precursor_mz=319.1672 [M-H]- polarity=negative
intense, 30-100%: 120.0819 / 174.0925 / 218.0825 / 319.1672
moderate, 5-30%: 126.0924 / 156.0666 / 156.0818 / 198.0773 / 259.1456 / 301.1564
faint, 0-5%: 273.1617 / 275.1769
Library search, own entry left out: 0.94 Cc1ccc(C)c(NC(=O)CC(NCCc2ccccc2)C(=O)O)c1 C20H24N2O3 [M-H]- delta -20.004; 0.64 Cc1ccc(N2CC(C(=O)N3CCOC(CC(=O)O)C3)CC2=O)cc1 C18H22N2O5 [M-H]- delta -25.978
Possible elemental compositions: C14H25FN2O5 (-0.9 ppm), C10H21F5N6 (-1.0 ppm), C15H29O5P (-2.4 ppm), C17H24N2O4 (+2.7 ppm), C15H29FN2S2 (-3.6 ppm); 11 CHNOPSFCl formulas within 5 ppm
Which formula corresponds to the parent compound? C17H24N2O4
Annotate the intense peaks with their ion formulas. 301.1564 C17H21N2O3-, 259.1456 C15H19N2O2-, 218.0825 C12H12NO3-, 198.0773 C9H12NO4-, 174.0925 C11H12NO-, 156.0666 C7H10NO3-, 126.0924 C7H12NO-, 120.0819 C8H10N-
Substance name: 4-(2-ethylanilino)-4-oxo-2-(oxolan-2-ylmethylamino)butanoic acid
Structure, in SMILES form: CCc1ccccc1NC(=O)CC(NCC1CCCO1)C(=O)O
MS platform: Orbitrap ID-X
Which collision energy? NCE 30%
